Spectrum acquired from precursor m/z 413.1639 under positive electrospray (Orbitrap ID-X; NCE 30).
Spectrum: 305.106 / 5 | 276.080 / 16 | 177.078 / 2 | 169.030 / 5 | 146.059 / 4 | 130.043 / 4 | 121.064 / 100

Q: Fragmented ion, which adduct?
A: [M+H]+
Q: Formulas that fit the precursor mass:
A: C11H22F2N10O3S (+0.3 ppm), C21H24N4O3S (-0.7 ppm), C16H30ClF4O3P (+2.2 ppm), C16H28O12 (-3.5 ppm), C23H25ClF4 (-3.6 ppm); 77 CHNOPSFCl formulas within 5 ppm
Q: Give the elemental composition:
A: C21H24N4O3S
Q: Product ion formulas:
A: 305.106 C14H17N4O2S+; 276.080 C13H14N3O2S+; 169.030 C6H7N3OS+; 130.043 C4H8N3S+; 121.064 C8H9O+
Q: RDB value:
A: 12
Q: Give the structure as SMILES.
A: COc1ccc(CNC(=O)CSc2nnc(COc3ccccc3C)n2C)cc1
